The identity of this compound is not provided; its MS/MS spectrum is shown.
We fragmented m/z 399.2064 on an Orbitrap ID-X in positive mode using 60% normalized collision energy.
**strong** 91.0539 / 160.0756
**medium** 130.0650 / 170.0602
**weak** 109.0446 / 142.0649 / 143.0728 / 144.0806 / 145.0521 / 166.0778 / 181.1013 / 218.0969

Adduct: [M+H]+
Formula: C26H26N2O2
Smiles: COC(=O)C(Cc1c[nH]c2ccccc12)N(Cc1ccccc1)Cc1ccccc1
Name: TRPM8 antagonist 2
